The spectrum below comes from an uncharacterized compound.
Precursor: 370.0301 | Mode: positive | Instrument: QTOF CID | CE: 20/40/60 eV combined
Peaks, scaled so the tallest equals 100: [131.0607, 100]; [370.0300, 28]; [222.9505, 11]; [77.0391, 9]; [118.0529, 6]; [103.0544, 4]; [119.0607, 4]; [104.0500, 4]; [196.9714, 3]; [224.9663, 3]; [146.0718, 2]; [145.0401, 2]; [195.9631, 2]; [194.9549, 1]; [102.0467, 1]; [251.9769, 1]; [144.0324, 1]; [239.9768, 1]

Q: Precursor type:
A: [M+H]+
Q: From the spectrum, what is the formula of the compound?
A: C16H12BrN5O
Q: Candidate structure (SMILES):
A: O=C(NCc1ccc2c[nH]nc2c1)c1c[nH]c2ncc(Br)cc12
